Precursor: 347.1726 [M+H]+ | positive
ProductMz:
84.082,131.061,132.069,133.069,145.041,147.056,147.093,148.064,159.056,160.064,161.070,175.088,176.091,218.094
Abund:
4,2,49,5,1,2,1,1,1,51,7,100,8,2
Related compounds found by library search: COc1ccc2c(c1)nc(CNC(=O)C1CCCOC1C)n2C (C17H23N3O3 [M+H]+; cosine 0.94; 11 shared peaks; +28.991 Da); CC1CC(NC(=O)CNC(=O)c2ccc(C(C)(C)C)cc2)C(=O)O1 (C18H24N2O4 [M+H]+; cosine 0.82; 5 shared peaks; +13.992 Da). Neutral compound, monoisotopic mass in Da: 346.1641. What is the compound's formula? C17H22N4O4. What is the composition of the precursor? C17H23N4O4+. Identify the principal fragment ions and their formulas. 175.088 C10H11N2O+, 160.064 C9H8N2O+, 132.069 C8H8N2+. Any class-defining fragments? 84.082 = tetrahydropyridinium (piperidine type). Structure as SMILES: COc1ccc2c(c1)nc(CNC(=O)N1CCCC(C(=O)O)C1)n2C. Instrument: Bruker timsTOF Pro 2. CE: 60 eV. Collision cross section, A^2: 181.9.
